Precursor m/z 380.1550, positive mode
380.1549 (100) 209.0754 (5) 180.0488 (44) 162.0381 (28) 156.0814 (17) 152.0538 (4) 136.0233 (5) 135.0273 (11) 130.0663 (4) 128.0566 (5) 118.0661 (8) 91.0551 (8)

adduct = [M+H]+
neutral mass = 379.1467
formula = C20H21N5OS
groups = amide; benzene ring; thiazole
name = 4-cyclopentyl-5-{1-phenyl-1H,4H,5H,6H,7H-[1,2,3]triazolo[4,5-c]pyridine-5-carbonyl}-1,3-thiazole
smiles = C1CCC(c2ncsc2C(=O)N2CCc3c(nnn3-c3ccccc3)C2)C1
instrument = Bruker timsTOF Pro 2
collision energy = 20/40/60 eV combined
ccs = 193.5
